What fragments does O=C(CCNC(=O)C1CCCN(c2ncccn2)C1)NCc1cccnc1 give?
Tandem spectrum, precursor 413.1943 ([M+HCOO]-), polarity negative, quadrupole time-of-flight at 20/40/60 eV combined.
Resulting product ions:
|ProductMz|RelativeIntensity|Annotation|
|-----|-----|-----|
|367.189|999|C19H23N6O2-|
|161.072|270|C9H9N2O-|
|205.109|123|C10H13N4O-|
|149.071|62|C8H9N2O-|
|260.140|55|C14H18N3O2-|
|98.062|53|C5H8NO-|
|106.067|40|C7H8N-|
|178.098|23|C9H12N3O-|
CCS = 199.4
